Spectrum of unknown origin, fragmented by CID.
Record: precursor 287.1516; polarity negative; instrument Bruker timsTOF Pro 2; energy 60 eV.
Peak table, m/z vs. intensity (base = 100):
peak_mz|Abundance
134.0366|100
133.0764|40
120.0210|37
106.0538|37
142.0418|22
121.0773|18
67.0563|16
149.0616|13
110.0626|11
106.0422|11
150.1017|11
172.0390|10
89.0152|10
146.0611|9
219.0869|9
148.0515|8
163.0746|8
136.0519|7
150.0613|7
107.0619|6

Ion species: [M-H]-. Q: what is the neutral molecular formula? C15H20N4O2. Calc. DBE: 8. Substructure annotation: amide; piperidine; pyrazole; alkyne. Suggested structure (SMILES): CC(C)C#CC(=O)N1CCCCC1c1[nH]ncc1C(N)=O.
